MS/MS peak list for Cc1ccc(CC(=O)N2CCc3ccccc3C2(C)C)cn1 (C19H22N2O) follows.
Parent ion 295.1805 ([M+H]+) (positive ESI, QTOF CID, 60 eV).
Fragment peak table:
idx          mass/charge  height       Annotation
1            77.0387      13           C6H5+
2            79.0542      14           C6H7+
3            91.0547      10           C7H7+
4            92.0495      16           C6H6N+
5            105.0702     6            C8H9+
6            106.0655     63           C7H8N+
7            107.0733     100          C7H9N+
8            115.0546     6            C9H7+
9            117.0703     9            C9H9+
10           130.0773     5            C10H10+
11           134.0607     30           C8H8NO+
12           146.0966     5            C10H12N+
